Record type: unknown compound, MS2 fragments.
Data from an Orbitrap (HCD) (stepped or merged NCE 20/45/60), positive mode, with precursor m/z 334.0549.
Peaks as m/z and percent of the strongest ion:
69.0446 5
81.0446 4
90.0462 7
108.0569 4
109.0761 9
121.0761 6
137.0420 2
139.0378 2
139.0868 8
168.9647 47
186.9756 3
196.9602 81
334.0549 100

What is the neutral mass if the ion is [M+H]+? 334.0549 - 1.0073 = 333.0476 Da.
Elemental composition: C15H16BrN3O, -0.2 ppm, RDBE 9.
How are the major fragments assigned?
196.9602 C8H6BrO+, loss of C7H11N3
168.9647 C7H6Br+, loss of C8H11N3O
121.0761 C7H9N2+, loss of C8H8BrNO
109.0761 C6H9N2+, loss of C9H8BrNO
90.0462 C7H6+, loss of C8H11BrN3O
Final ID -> Cc1c(Br)cccc1C(=O)N1CC(Cn2ccnc2)C1 | C15H16BrN3O
